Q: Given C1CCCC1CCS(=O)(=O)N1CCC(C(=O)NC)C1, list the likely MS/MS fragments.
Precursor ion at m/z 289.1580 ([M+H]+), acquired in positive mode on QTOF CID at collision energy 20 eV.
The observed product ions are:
[70.066, 5][C4H8N+] [97.102, 11][C7H13+] [98.060, 2][C5H8NO+] [100.076, 3][C5H10NO+] [129.103, 13][C6H13N2O+] [162.022, 5][C5H8NO3S+] [175.054, 5][C6H11N2O2S+] [230.121, 34][C11H20NO2S+] [258.116, 69][C12H20NO3S+] [271.147, 12][C13H23N2O2S+] [289.158, 100][C13H25N2O3S+]
Ion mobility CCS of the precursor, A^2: 172.1
